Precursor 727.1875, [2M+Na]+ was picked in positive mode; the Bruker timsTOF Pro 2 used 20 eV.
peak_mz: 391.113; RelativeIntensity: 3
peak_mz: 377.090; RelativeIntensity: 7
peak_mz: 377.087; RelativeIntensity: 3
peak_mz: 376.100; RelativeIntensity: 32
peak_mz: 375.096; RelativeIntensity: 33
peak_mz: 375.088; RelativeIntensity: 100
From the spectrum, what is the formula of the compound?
C18H16N4O2S
